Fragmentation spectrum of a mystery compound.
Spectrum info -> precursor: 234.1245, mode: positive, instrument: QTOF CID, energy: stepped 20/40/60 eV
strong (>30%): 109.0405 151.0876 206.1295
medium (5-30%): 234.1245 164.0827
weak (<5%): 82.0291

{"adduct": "[M+H-NH3]+", "formula": "C12H18N4O2", "smiles": "Cc1c(C(=O)NC2(C(N)=O)CC2)cnn1C(C)C", "name": "N-(1-carbamoylcyclopropyl)-5-methyl-1-(propan-2-yl)-1H-pyrazole-4-carboxamide"}
